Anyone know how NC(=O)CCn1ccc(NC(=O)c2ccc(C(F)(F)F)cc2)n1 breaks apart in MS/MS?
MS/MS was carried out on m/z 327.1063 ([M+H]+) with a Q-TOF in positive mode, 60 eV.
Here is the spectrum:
Dominant (> 30 %) | 238.060 [C13H8N3O2+] 173.022 [C8H4F3O+] 145.027 [C7H4F3+] 91.054
Intermediate (5–30 %) | 238.056 154.046 [C8H6F2N+] 121.067 72.044 [C3H6NO+]
Minor (≤ 5 %) | 218.049 97.040 96.068 [C5H8N2+] 85.038 82.039 [C3H4N3+] 77.038 [C6H5+] 70.040 65.042
Collision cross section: 175.0
